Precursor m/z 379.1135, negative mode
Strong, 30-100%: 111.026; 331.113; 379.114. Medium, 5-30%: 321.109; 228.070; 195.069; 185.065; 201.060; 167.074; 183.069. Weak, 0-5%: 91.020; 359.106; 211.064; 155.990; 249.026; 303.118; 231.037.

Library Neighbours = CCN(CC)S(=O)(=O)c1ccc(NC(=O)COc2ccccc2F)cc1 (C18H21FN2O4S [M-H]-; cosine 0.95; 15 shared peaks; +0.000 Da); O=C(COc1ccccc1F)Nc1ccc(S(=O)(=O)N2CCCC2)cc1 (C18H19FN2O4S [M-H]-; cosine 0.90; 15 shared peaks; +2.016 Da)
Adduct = [M-H]-
Formula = C18H21FN2O4S
Fragments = 359.106 C18H19N2O4S-; 321.109 C16H18FN2O2S-; 111.026 C6H4FO-
Smiles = CC(C)N(C)S(=O)(=O)c1ccc(NC(=O)COc2ccccc2F)cc1
Instrument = Bruker timsTOF Pro 2
Collision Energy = 20/40/60 eV combined
Ccs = 194.3
